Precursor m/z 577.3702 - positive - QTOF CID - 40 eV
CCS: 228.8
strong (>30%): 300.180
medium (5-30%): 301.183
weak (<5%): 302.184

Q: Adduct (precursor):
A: [2M+Na]+
Q: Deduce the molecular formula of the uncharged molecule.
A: C14H23N5O
Q: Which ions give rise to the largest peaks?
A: 300.180 C14H23N5NaO+
Q: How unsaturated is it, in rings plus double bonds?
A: 6
